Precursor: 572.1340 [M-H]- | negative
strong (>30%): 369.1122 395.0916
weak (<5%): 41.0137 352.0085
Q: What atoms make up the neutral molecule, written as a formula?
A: C25H22F3N7O4S
Q: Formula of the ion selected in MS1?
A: C25H21F3N7O4S-
Q: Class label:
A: Organonitrogen compounds / Amines
Q: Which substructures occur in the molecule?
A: aniline nitrogen; sulfonamide; urea; benzene ring; pyrimidine; trifluoromethyl
Q: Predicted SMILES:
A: CN(c1ccc(NC(=O)Nc2ccc(OC(F)(F)F)cc2)cc1)c1ccnc(Nc2cccc(S(N)(=O)=O)c2)n1
Q: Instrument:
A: Orbitrap ID-X
Q: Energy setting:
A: NCE 20
